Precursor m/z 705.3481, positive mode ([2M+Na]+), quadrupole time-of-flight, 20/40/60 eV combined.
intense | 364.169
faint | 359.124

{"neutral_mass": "341.1791", "formula": "C21H24FNO2"}
